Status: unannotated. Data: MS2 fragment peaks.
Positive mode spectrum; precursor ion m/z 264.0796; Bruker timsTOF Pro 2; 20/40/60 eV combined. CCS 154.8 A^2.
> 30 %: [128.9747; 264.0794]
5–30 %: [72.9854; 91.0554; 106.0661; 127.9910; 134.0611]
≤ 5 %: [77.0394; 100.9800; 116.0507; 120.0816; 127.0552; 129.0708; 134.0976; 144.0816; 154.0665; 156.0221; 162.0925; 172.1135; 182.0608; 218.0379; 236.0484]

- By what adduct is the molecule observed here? [M+H]+
- Which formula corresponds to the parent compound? C14H14ClNO2
- Propose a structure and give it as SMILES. CCN(C(=O)c1ccc(Cl)o1)c1ccccc1C
